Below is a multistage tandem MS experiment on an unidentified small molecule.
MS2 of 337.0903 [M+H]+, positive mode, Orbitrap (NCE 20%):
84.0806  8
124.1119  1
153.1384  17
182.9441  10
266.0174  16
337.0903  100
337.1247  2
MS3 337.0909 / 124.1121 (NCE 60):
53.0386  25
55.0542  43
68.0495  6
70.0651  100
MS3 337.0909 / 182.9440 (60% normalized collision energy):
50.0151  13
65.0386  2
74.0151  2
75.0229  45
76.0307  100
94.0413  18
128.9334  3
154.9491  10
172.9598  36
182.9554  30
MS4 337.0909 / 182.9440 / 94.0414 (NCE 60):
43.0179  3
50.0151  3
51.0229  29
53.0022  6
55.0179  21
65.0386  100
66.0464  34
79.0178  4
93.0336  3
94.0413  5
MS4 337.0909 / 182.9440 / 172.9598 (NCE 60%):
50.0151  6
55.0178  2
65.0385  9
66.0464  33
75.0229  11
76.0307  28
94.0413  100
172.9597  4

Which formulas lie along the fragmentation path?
C16H22BrN2O+, minus C8H8BrNO gives C8H14N+
C16H22BrN2O+, minus C9H18N2 gives C7H4BrO+
- Deduce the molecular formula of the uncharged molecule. C16H21BrN2O
- Please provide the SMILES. O=C(c1cccc(Br)c1)N1CCC(N2CCCC2)CC1
